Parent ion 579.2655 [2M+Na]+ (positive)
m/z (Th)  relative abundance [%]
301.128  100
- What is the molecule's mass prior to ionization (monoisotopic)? 278.1379
- Neutral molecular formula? C13H18N4O3
- Instrument: Bruker timsTOF Pro 2
- Energy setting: 60 eV
- Collision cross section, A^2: 242.7
